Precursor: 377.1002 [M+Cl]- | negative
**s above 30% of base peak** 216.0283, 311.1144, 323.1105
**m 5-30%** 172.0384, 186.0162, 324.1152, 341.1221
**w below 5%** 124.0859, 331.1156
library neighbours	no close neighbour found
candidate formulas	C17H21ClF2N2O (-0.7 ppm), C15H17F3N4O2 (+1.3 ppm), C10H20F6N4S (-1.4 ppm), C12H19ClN8O2 (-3.4 ppm); 69 CHNOPSFCl formulas within 10 ppm
formula	C15H17F3N4O2
fragments	341.1221 C15H16F3N4O2-; 323.1105 C15H14F3N4O-; 311.1144 C14H14F3N4O-; 216.0283 C9H5F3NO2-; 172.0384 C8H5F3N-
neutral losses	ClH (hydrogen chloride) to 341.1221
groups	alcohol; urea; benzene ring; pyrazole; aryl fluoride
smiles	CC(C)n1nccc1NC(=O)NC(CO)c1cc(F)c(F)c(F)c1
instrument	Bruker timsTOF Pro 2
collision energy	20 eV
ccs	276.4
